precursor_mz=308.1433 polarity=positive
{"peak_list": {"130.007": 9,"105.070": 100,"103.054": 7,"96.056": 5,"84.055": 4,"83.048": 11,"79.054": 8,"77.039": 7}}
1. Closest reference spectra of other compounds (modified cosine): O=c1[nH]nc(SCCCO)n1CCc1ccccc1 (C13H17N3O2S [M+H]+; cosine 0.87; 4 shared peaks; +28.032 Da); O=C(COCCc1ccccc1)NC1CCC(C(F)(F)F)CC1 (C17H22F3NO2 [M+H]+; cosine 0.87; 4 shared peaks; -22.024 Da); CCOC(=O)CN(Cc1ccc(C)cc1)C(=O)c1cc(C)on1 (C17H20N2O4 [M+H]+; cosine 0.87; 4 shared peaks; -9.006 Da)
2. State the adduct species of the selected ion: [M+H]+
3. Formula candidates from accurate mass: C8H21N9S2 (-0.4 ppm), C12H22FN3O3S (-1.8 ppm), C15H21N3O2S (+1.9 ppm), C7H17F4N7O2 (-6.4 ppm), C9H21ClF3N5O (-8.6 ppm); 32 CHNOPSFCl formulas within 10 ppm
4. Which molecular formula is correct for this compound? C15H21N3O2S
5. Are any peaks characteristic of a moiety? 77.039 = phenyl
6. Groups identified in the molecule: sulfonamide; benzene ring; pyrazole
7. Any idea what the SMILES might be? CC(C)Cn1nccc1NS(=O)(=O)CCc1ccccc1
8. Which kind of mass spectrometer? Bruker timsTOF Pro 2
9. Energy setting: 40 eV
10. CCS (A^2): 166.9
